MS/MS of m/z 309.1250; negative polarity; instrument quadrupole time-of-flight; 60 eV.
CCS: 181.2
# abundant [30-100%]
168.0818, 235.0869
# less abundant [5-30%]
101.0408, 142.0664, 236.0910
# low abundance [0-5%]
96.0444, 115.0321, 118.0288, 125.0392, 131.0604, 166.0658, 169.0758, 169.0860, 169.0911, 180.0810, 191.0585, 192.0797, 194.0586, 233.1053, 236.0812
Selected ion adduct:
[M-H]-
Neutral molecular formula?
C18H18N2O3
Translate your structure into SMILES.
Cc1nc(-c2ccccc2)ccc1C(=O)N1CCCC1C(=O)O
